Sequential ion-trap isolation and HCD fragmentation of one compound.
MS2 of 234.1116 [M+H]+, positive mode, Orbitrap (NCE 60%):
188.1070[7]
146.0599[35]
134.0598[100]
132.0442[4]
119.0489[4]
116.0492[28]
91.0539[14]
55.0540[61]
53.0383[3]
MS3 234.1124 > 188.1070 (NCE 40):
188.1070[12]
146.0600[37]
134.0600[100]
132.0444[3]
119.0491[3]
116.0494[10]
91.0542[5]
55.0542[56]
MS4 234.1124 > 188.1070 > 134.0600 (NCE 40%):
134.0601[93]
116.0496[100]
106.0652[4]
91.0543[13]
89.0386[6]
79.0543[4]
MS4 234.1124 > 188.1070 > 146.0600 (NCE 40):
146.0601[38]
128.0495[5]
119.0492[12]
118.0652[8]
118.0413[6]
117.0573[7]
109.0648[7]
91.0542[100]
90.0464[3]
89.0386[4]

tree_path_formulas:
C13H16NO3+ -(CH2O2)-> C12H14NO+ -(C4H6)-> C8H8NO+
C13H16NO3+ -(CH2O2)-> C12H14NO+ -(C3H6)-> C9H8NO+
FORMULA: C13H15NO3
NP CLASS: Alkaloids > Pseudoalkaloids > Isoindole alkaloids
SMILES: CC(C)C(C(=O)O)N1Cc2ccccc2C1=O
NAME: (2R)-3-methyl-2-(1-oxo-2,3-dihydro-1H-isoindol-2-yl)butanoic acid
